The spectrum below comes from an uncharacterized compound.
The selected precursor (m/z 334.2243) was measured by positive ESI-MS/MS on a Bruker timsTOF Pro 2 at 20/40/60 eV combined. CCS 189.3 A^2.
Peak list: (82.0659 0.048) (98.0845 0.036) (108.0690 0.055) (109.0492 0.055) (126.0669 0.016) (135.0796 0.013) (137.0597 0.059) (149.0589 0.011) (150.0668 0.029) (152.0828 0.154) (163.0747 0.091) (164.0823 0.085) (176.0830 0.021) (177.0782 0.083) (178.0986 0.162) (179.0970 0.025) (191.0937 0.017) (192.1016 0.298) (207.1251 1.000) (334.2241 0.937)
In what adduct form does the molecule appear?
[M+H]+
Q: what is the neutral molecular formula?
C17H27N5O2
Give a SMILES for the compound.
COc1cncc(N2CCN(CC(=O)N3CCCC(C)C3)CC2)n1
